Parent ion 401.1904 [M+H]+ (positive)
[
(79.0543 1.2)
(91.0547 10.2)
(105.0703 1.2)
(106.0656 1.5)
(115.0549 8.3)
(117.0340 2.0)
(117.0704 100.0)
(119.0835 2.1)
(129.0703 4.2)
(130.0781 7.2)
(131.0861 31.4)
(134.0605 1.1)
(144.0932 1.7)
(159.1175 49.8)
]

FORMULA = C22H28N2O3S
PRECURSOR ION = C22H29N2O3S+
SMILES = Cc1ccc(S(=O)(=O)N(C)C)cc1C(=O)NC(C)c1ccc2c(c1)CCCC2
NAME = 5-(dimethylsulfamoyl)-2-methyl-N-[1-(5,6,7,8-tetrahydronaphthalen-2-yl)ethyl]benzamide
INSTRUMENT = Bruker timsTOF Pro 2
COLLISION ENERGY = 60 eV
CCS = 205.7
